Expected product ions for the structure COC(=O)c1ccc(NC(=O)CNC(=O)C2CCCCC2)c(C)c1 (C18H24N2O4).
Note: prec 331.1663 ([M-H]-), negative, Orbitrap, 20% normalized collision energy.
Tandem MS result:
strong (>30%): 331.166
medium (5-30%): 221.092 166.087 164.071
